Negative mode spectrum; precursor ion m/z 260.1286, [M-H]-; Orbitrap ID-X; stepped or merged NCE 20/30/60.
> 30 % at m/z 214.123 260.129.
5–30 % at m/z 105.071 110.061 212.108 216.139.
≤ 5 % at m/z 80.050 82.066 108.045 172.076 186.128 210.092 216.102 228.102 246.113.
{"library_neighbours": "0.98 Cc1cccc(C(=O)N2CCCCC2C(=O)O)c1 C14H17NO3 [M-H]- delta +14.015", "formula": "C15H19NO3", "name": "1-(3,5-DIMETHYLBENZOYL)PIPERIDINE-2-CARBOXYLIC ACID", "smiles": "C1CCC(C(=O)O)N(C(=O)c2cc(C)cc(C)c2)C1"}
